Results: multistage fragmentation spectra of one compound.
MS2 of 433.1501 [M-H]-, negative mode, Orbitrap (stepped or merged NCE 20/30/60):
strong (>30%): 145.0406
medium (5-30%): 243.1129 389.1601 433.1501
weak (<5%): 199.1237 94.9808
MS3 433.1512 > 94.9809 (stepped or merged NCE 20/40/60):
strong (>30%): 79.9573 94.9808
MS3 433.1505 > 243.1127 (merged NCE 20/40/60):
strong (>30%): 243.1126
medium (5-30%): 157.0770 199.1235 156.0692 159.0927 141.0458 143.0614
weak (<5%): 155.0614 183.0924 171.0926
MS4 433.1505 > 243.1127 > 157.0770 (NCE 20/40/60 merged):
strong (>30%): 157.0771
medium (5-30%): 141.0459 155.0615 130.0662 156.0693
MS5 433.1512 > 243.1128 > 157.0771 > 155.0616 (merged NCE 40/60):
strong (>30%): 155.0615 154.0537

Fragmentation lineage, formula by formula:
C23H21N4O5- -(C9H6N2O3)-> C14H15N2O2- -(C4H6O2)-> C10H9N2- -(H2)-> C10H7N2-
formula: C23H22N4O5
name: Tryptoquivaline Q
smiles: CC1(C)NC2N(C1=O)c1ccccc1C2(O)CC(C(=O)O)n1cnc2ccccc2c1=O
